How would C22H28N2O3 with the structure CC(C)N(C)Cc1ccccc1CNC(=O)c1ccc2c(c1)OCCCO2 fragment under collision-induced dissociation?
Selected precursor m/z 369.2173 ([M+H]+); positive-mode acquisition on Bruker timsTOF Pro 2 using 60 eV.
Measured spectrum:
77.0390 (9, C6H5+), 91.0552 (7, C7H7+), 93.0705 (17, C7H9+), 103.0547 (6, C8H7+), 105.0706 (9, C8H9+), 107.0134 (17, C6H3O2+), 109.0293 (5, C6H5O2+), 121.0293 (29, C7H5O2+), 121.0658 (7, C8H9O+), 136.0165 (7), 137.0244 (27, C7H5O3+), 149.0242 (54, C8H5O3+), 149.0608 (9, C9H9O2+), 167.0863 (5), 177.0555 (100, C10H9O3+)
Collision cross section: 194.6
